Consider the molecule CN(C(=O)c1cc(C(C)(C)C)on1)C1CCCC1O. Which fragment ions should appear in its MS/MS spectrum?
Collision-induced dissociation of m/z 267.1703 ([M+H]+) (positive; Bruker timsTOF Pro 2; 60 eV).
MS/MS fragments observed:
[152.0714, 100] [91.0547, 70] [96.0811, 56] [79.0542, 24] [124.0766, 21] [96.0083, 20] [77.0386, 17] [135.0923, 15] [80.0495, 14] [65.0384, 13] [163.0867, 11] [94.0659, 10] [121.0760, 10] [67.0540, 9] [68.0495, 8] [165.1036, 8]
Ion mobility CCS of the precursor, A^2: 166.7
